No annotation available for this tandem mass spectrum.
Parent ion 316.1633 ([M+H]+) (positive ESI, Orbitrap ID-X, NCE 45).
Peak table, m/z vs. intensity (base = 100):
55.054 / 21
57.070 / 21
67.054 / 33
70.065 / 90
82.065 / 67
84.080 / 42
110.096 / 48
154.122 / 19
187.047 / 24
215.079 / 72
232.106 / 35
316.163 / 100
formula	C15H20F3N3O
smiles	n1ccc(C(F)(F)F)cc1NC1CCN(C2CCOCC2)C1
